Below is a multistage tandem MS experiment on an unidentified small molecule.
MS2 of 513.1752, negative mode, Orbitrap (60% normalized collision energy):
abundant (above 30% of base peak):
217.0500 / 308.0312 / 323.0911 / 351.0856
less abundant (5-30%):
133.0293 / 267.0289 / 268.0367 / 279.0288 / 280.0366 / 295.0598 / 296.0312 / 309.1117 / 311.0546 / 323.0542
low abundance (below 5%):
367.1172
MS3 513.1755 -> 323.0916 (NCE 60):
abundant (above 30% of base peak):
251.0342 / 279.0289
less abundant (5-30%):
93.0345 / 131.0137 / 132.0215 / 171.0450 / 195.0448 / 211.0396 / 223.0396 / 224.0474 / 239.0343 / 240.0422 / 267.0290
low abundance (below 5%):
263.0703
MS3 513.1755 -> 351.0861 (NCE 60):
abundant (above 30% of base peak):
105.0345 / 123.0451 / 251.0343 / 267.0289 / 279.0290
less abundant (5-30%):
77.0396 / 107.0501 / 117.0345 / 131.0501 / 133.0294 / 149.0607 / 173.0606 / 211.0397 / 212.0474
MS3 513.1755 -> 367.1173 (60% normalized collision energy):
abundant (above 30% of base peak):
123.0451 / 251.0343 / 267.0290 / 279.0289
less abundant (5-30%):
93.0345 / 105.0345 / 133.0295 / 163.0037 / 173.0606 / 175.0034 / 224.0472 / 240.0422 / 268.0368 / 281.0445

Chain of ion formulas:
C27H29O10- -(C8H14O5)-> C19H15O5-
C27H29O10- -(C7H14O4)-> C20H15O6-
C27H29O10- -(C6H10O4)-> C21H19O6-
1. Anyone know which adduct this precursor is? [M-H]-
2. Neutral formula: C27H30O10
3. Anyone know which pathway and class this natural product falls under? Shikimates and Phenylpropanoids > Flavonoids > Flavonols
4. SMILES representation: COc1ccc(-c2oc3c(CC=C(C)C)c(O)cc(O)c3c(=O)c2OC2OC(C)C(O)C(O)C2O)cc1
5. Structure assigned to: Baohuoside I
